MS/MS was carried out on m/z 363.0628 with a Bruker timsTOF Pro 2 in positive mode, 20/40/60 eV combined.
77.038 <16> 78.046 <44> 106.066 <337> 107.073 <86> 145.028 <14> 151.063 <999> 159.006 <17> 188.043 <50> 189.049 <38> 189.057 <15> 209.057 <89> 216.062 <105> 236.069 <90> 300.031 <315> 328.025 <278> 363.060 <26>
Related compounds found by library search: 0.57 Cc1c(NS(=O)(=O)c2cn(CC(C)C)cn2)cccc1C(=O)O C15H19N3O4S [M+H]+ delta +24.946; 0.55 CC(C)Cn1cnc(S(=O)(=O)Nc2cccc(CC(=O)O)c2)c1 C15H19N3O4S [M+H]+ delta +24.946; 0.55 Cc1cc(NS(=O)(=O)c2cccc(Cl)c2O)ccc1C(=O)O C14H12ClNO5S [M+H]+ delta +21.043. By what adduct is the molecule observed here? [M+NH4]+. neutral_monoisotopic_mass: 345.0283. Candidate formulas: C10H16ClNO8S (+1.3 ppm), C10H12N5O5PS (-2.0 ppm), C14H10F3NO4S (+2.1 ppm), C10H10ClFN7O2P (-4.8 ppm), C13H13Cl2F4NO (-6.0 ppm); 111 CHNOPSFCl formulas within 10 ppm. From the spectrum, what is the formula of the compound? C14H10F3NO4S. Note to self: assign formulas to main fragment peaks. 328.025 C14H9F3NO3S+; 300.031 C13H9F3NO2S+; 151.063 C8H9NO2+. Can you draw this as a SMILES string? O=C(O)Cc1cccc(NS(=O)(=O)c2c(F)cc(F)cc2F)c1.
